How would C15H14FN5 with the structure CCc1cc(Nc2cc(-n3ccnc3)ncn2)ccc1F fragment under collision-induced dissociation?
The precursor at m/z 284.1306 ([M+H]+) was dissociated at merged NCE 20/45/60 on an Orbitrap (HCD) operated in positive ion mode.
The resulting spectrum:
mz,Abund,ion
69.0446,13,C3H5N2+
103.0541,12,C8H7+
109.0447,10,C7H6F+
124.0682,6,C8H9F+
162.0713,12,
189.0822,100,
216.0934,5,C12H11FN3+
284.1310,74,C15H15FN5+
